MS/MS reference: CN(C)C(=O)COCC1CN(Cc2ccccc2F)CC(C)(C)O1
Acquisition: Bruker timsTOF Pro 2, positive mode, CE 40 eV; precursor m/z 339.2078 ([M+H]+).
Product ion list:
83.030,3;84.081,10 C5H10N+;86.060,8 C4H8NO+;104.071,13 C4H10NO2+;108.081,3 C7H10N+;
109.045,100 C7H6F+;109.089,3 C7H11N+;126.092,12 C7H12NO+;146.082,17 C6H12NO3+;164.088,8 C10H11FN+;
192.119,2 C12H15FN+;236.146,2 C14H19FNO+
Collision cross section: 179.0
